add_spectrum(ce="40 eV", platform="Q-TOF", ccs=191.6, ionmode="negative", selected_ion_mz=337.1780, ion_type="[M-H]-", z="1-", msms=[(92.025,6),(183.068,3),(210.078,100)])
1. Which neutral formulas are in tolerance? C18H22N6O (-0.7 ppm), C18H30N2S2 (+0.7 ppm), C15H28F2N2O2S (+3.9 ppm); 34 CHNOPSFCl formulas within 10 ppm
2. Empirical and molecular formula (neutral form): C18H22N6O
3. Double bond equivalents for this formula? 11
4. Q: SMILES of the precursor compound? CC(C)(C)C(=O)NCCNc1ncnc2c1ncn2-c1ccccc1
